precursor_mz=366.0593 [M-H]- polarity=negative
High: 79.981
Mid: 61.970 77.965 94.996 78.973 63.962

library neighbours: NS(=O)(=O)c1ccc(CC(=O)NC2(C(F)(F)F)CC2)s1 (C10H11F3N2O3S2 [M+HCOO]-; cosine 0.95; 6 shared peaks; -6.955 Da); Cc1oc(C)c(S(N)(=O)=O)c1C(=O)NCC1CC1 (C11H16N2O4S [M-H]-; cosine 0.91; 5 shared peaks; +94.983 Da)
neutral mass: 367.0660
candidate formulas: C15H9N7O5 (+0.2 ppm), C15H17N3O4S2 (+1.4 ppm), C11H13F3N5O4P (+2.3 ppm), C13H22NO5PS2 (-3.1 ppm); 69 CHNOPSFCl formulas within 5 ppm
formula: C15H17N3O4S2
precursor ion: C15H16N3O4S2-
fragments: 94.996 C5H3S-, 79.981 H2NO2S-, 78.973 HNO2S-, 77.965 NO2S-, 63.962 O2S-, 61.970 NOS-
rdbe: 9
groups: amide; sulfonamide; benzene ring; thiophene
smiles: CCNC(=O)c1ccc(NC(=O)Cc2ccc(S(N)(=O)=O)s2)cc1
instrument: Orbitrap ID-X
collision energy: NCE 60
